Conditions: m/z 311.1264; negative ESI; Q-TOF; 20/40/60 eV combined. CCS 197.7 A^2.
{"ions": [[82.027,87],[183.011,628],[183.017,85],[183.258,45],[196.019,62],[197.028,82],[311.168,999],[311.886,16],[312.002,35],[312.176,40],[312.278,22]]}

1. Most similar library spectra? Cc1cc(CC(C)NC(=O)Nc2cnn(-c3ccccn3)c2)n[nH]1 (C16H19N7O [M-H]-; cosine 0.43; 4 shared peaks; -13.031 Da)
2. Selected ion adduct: [M-H]-
3. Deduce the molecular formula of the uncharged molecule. C15H16N6O2
4. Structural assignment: Cc1ocnc1C(=O)N1CCC(Nc2ccc3nccn3n2)C1
